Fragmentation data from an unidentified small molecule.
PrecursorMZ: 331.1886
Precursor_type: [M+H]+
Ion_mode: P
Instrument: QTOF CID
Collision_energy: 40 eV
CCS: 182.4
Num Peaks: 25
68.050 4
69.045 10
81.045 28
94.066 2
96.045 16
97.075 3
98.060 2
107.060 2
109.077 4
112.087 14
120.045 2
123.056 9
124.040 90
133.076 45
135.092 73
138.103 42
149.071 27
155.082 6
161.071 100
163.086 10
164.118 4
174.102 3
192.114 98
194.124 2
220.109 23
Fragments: 192.114 C10H14N3O+, 161.071 C9H9N2O+, 135.092 C8H11N2+, 133.076 C8H9N2+, 124.040 C6H6NO2+
Formula: C16H22N6O2
Smiles: Cc1c(C2C(C(=O)N(C)Cc3ncc[nH]3)CC(=O)N2C)cnn1C
